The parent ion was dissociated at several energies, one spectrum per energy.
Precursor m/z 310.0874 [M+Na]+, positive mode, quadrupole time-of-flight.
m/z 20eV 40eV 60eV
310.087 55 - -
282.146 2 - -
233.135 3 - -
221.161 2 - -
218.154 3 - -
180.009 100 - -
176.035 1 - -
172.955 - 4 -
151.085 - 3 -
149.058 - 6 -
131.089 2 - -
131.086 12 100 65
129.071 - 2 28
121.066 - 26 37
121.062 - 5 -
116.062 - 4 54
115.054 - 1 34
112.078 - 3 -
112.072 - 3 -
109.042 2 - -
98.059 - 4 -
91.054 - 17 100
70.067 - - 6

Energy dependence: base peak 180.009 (C6H7NNaO2S+) at low CE -> 91.054 (C7H7+) at high CE.
{"formula": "C16H17NO2S", "smiles": "Cc1ccc2c(c1)CCC2NS(=O)(=O)c1ccccc1"}
